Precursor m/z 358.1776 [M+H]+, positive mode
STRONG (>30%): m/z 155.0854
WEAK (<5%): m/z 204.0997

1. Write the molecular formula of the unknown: C22H22F3N
2. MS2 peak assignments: 204.0997 C10H13F3N+, 155.0854 C12H11+
3. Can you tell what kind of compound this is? Benzenoids / Naphthalenes
4. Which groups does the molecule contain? secondary amine; benzene ring; trifluoromethyl
5. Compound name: Cinacalcet
6. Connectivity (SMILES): CC(NCCCc1cccc(C(F)(F)F)c1)c1cccc2ccccc12
7. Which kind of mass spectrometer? Orbitrap ID-X
8. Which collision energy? 20% (normalized)
